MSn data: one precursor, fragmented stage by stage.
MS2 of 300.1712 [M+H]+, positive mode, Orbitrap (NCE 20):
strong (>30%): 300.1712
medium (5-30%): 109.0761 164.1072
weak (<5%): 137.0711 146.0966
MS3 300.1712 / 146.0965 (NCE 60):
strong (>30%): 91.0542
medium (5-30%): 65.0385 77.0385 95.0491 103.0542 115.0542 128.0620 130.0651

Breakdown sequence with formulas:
C17H22N3O2+, minus C7H10N2O2 gives C10H12N+
What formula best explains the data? C17H21N3O2. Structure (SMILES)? Cc1n[nH]c(C)c1CC(=O)N1CCOC(c2ccccc2)C1.
